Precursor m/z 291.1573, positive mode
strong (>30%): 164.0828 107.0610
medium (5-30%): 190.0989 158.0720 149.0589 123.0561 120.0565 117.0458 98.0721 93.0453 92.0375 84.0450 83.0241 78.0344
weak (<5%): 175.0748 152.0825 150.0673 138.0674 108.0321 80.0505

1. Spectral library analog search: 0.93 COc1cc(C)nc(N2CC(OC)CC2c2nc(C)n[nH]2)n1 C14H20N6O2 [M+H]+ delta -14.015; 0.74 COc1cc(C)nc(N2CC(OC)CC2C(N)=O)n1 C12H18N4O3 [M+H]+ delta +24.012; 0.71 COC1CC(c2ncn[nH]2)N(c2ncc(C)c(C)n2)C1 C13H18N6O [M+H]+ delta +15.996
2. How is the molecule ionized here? [M+H]+
3. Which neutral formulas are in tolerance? C18H23FS (-1.5 ppm), C13H18N6O2 (+3.1 ppm), C8H16F2N10 (-9.4 ppm); 19 CHNOPSFCl formulas within 10 ppm
4. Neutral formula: C13H18N6O2
5. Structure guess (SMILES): COc1cc(C)nc(N2CC(OC)CC2c2ncn[nH]2)n1
6. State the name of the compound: 4-methoxy-2-[(2S,4R)-4-methoxy-2-(1H-1,2,4-triazol-5-yl)pyrrolidin-1-yl]-6-methylpyrimidine
7. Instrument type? Bruker timsTOF Pro 2
8. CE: 60 eV
9. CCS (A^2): 163.1
